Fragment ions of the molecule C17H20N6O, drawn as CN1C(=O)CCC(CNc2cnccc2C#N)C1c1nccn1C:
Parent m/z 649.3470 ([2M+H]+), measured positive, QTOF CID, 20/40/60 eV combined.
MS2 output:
abundant [> 30 %]: 325.1770 [C17H21N6O+]. less abundant [5–30 %]: 175.0869 [C10H11N2O+] 176.1197 [C10H14N3+] 195.1247 [C9H15N4O+] 206.1318.
